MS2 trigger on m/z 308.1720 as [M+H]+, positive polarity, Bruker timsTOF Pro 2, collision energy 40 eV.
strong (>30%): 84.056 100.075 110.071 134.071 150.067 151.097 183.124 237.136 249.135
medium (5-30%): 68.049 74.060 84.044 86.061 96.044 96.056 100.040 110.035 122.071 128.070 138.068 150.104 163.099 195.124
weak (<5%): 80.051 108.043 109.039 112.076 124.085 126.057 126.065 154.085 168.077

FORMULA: C14H21N5O3
SMILES: COC1CC(c2nc(C)n[nH]2)N(C(=O)C2CN(C(C)=O)C2)C1
